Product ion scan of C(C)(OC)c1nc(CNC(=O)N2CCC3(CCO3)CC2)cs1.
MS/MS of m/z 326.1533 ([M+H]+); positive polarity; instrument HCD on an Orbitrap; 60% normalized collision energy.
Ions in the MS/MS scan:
intense (over 30%) at m/z 124.0211 [C6H6NS+] 70.9946.
moderate (5 to 30%) at m/z 167.0269 [C7H7N2OS+] 142.0317 [C6H8NOS+] 81.0695 [C6H9+] 59.0489 [C3H7O+] 56.0492 [C3H6N+] 42.0337 [C2H4N+].
faint (up to 5%) at m/z 93.0695 [C7H9+] 91.0538 [C7H7+] 79.0539 [C6H7+] 55.0540 [C4H7+].
